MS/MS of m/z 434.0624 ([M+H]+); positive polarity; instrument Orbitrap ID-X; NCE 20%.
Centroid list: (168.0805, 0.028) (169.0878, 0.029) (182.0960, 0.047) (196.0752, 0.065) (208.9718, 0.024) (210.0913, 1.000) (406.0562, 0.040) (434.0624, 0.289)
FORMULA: C21H16BrN5O
NAME: 2-[5-(4-bromophenyl)-1H-tetraazol-1-yl]-N,N-diphenylacetamide
SMILES: c1(N(C(=O)Cn2nnnc2-c2ccc(Br)cc2)c2ccccc2)ccccc1
